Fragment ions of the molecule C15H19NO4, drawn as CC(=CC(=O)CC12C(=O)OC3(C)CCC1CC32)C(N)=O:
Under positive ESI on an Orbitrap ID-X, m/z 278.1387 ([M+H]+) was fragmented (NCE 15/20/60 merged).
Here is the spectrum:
261.112 [100.0%] = C15H17O4+
260.128 [88.0%] = C15H18NO3+
215.107 [65.3%] = C14H15O2+
243.102 [47.5%] = C15H15O3+
232.134 [37.5%] = C14H18NO2+
105.070 [34.1%] = C8H9+
197.096 [30.5%] = C14H13O+
278.139 [28.3%] = C15H20NO4+
91.054 [20.8%] = C7H7+
112.039 [19.8%] = C5H6NO2+
225.092 [19.5%] = C15H13O2+
135.044 [18.6%] = C8H7O2+
79.054 [17.6%] = C6H7+
107.049 [16.8%] = C7H7O+
154.078 [16.7%]
84.044 [15.2%] = C4H6NO+
